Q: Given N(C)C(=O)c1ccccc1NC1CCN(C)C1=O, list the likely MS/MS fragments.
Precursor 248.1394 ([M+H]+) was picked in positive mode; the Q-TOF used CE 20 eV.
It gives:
96.045,45% [C5H6NO+]  130.066,8% [C9H8N+]  146.061,5% [C9H8NO+]  171.093,4% [C11H11N2+]  189.103,94% [C11H13N2O+]  199.087,15% [C12H11N2O+]  217.098,100% [C12H13N2O2+]  248.140,5% [C13H18N3O2+]
